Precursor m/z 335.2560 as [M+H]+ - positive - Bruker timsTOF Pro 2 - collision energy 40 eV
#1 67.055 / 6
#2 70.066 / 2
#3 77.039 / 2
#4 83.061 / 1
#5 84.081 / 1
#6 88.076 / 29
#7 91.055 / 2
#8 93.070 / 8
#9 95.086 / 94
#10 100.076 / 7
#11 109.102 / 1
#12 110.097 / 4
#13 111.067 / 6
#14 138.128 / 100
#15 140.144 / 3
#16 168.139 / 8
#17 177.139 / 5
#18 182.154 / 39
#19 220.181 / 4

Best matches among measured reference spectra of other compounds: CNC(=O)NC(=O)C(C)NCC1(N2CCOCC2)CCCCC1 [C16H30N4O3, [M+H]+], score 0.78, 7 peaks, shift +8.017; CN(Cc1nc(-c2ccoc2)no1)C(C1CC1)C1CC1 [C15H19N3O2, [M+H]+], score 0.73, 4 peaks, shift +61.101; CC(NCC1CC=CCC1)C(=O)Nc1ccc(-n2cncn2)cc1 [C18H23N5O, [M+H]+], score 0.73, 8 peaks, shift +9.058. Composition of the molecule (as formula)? C17H30N6O. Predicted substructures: secondary amine, tertiary amine, morpholine. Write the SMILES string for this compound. CC(NCC1(N2CCOCC2)CCCCC1)c1nnnn1C1CC1.
